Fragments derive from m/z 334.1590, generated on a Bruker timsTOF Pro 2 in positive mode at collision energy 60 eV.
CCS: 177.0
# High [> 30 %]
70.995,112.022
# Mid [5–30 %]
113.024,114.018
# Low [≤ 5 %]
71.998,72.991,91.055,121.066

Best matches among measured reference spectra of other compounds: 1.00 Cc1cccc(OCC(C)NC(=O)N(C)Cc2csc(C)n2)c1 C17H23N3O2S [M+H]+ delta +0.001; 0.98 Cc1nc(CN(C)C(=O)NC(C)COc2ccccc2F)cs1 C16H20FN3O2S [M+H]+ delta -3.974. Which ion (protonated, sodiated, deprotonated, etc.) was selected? [M+H]+. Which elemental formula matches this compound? C17H23N3O2S. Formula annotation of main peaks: 112.022 C5H6NS+, 91.055 C7H7+. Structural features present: urea; benzene ring; thiazole. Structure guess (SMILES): Cc1nc(CN(C)C(=O)NC(C)COc2ccccc2C)cs1.
